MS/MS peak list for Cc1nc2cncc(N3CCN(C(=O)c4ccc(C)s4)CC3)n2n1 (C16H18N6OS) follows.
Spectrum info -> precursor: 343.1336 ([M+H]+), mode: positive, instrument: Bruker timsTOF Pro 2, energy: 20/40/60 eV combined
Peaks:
{97.0110, 6} C5H5S+; {125.0061, 100} C6H5OS+; {127.0027, 5}; {176.0934, 2} C8H10N5+; {194.0641, 32} C10H12NOS+; {343.1342, 86} C16H19N6OS+
